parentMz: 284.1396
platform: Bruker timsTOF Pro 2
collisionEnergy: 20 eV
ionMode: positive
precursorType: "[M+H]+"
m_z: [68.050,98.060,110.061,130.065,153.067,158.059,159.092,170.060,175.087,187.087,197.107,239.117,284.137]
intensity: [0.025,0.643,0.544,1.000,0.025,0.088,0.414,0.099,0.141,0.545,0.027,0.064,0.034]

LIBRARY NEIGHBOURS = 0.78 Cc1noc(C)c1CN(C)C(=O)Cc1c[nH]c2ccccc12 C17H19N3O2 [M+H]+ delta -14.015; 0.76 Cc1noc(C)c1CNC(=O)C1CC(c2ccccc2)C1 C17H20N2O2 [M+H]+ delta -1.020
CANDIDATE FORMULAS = C16H17N3O2 (+0.9 ppm), C13H18FN3O3 (-3.2 ppm), C10H19F2N3O4 (-7.2 ppm), C9H22FN5S2 (+8.0 ppm); 22 CHNOPSFCl formulas within 10 ppm
FORMULA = C16H17N3O2
DIAGNOSTIC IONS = 130.065 = indolylmethyl (quinolinium)
SMILES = c1(CC(=O)NCc2c(C)noc2C)c[nH]c2ccccc12
